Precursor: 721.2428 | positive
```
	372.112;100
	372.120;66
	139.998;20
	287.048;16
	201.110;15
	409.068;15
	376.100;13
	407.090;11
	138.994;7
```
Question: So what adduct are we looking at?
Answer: [2M+Na]+
Question: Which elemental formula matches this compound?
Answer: C17H20FN3O2S
Question: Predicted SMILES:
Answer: CCc1nc(CCNC(=O)c2ccc(F)c(NC(C)=O)c2)sc1C
Question: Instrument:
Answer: Bruker timsTOF Pro 2
Question: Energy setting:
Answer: 60 eV
Question: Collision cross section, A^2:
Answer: 260.4
